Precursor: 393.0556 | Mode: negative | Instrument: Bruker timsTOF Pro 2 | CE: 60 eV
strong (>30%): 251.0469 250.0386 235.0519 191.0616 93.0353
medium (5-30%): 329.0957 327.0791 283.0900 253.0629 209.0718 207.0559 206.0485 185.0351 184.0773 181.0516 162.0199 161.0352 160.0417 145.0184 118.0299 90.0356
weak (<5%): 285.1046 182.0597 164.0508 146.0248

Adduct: [M-H]-
Candidate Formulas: C12H22Cl2FN2O5P (+0.3 ppm), C20H14N2O5S (+1.4 ppm), C12H13ClF2N6O5 (+6.3 ppm), C13H15FN2O11 (-7.9 ppm), C15H18ClF2N2O4P (-8.1 ppm); 222 CHNOPSFCl formulas within 10 ppm
Formula: C20H14N2O5S
Fragments: 184.0773 C12H10NO-, 146.0248 C8H4NO2-, 118.0299 C7H4NO-, 93.0353 C6H5O-, 90.0356 C6H4N-
Smiles: O=C1NC(=O)c2cc(S(=O)(=O)Nc3cccc(Oc4ccccc4)c3)ccc21
